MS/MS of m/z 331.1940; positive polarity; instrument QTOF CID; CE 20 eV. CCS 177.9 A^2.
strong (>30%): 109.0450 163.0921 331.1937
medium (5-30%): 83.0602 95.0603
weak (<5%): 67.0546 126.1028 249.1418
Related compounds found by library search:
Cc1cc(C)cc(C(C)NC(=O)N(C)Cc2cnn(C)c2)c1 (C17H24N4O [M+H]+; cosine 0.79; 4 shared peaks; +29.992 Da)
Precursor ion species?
[M+H]+
Identify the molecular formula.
C18H23FN4O
Major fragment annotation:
163.0921 C11H12F+; 109.0450 C7H6F+; 95.0603 C5H7N2+; 83.0602 C4H7N2+
Proposed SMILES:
n1cc(CN(C)C(=O)NC(c2ccc(F)cc2)C2CCC2)cn1C
